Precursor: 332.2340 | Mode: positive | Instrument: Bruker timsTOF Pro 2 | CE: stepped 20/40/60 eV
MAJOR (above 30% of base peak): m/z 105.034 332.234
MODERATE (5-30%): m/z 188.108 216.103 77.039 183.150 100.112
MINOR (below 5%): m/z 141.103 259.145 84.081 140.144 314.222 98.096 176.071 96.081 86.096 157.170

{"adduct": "[M+H]+", "fragments": "259.145 C15H19N2O2+, 216.103 C13H14NO2+, 188.108 C12H14NO+, 183.150 C10H19N2O+, 141.103 C7H13N2O+, 105.034 C7H5O+, 100.112 C6H14N+, 77.039 C6H5+", "formula": "C19H29N3O2", "groups": "amide; tertiary amine; benzene ring; piperidine", "smiles": "c1ccc(C(=O)N2CCCCC2C(=O)NCCN(CC)CC)cc1"}
